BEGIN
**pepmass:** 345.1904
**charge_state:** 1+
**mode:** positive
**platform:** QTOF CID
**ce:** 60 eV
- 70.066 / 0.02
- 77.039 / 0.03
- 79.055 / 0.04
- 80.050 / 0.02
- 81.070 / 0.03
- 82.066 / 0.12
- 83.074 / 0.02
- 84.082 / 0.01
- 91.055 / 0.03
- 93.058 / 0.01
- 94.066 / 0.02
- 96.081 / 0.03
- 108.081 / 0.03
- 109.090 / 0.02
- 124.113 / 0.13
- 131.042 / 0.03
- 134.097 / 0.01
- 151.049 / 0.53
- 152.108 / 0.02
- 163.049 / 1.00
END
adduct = [M+H]+
formula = C16H23F3N4O
groups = amide; secondary amine; piperidine; imidazole; trifluoromethyl
smiles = FC(F)(F)Cn1ccnc1CN(C)C(=O)C1CCCNC1C1CC1
